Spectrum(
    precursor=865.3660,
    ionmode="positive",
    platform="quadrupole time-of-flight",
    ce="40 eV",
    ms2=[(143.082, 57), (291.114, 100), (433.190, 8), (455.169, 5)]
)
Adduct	[2M+H]+
Formula	C24H24N4O4
Groups	amide, lactam, benzene ring
Smiles	CC(=O)N1CC(NC(=O)C23CCC(=O)N2c2ccccc2C(=O)N3Cc2ccccc2)C1
